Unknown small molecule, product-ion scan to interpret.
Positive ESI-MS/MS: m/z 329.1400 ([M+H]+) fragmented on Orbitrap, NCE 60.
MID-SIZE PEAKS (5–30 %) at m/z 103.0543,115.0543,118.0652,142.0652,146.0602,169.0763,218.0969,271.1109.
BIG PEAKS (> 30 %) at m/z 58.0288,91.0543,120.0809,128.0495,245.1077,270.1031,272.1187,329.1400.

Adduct [M+H]+ -> M = 329.1400 - 1.0073 = 328.1327 Da
Candidates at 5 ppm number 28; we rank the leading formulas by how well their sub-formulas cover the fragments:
C20H16N4O +1.0 ppm, 100%
C10H14F2N10O +2.2 ppm, 98%
C12H20N6O3S +2.9 ppm, 97%
Preferred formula C20H16N4O -- +1.0 ppm, RDBE 15, strongest fragment support.
Diagnostic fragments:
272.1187 C18H14N3+, loss of C2H3NO
270.1031 C18H12N3+, loss of C2H5NO
118.0652 C8H8N+, loss of C12H9N3O
58.0288 C2H4NO+, loss of C18H13N3
Annotated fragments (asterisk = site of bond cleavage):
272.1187 *c1ccc(-c2cnc3cnc(-c4ccccc4)cn23)cc1
270.1031 *c1ccc(-c2cnc3cnc(-c4ccccc4)cn23)cc1
58.0288 *C(=O)NC
The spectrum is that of AZ32, C20H16N4O, SMILES CNC(=O)c1ccc(-c2cnc3cnc(-c4ccccc4)cn23)cc1.
